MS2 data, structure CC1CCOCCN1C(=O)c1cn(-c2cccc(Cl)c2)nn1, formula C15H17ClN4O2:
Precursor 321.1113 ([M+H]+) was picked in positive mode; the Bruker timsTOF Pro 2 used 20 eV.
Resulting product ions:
114.0919 = 38.8 C6H12NO+ | 140.0267 = 18.2 | 178.0063 = 20.6 | 178.0425 = 35.7 | 180.0214 = 100.0 | 206.0742 = 18.0 | 221.0485 = 24.1 | 293.1061 = 30.5
